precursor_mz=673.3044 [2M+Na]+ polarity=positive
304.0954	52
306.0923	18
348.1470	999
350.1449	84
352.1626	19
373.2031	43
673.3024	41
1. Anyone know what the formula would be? C14H23N5O2S
2. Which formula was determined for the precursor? C28H46N10NaO4S2+
3. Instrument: Bruker timsTOF Pro 2
4. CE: 20 eV
5. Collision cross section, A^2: 262.0
